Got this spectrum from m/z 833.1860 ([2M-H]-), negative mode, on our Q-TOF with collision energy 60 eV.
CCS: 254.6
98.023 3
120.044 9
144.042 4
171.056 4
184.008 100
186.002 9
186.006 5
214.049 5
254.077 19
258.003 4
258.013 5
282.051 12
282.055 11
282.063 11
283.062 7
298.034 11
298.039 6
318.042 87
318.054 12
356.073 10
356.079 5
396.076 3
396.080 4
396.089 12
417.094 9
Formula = C17H18F3N3O4S
Fragments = 120.044 C7H6NO-
Groups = amide, lactam, sulfonamide, benzene ring, piperazine, trifluoromethyl, alkyne
Smiles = C#CCC(CC(F)(F)F)NC(=O)c1cccc(S(=O)(=O)N2CCNC(=O)C2)c1
Name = 3-[(3-oxopiperazin-1-yl)sulfonyl]-N-(1,1,1-trifluorohex-5-yn-3-yl)benzamide
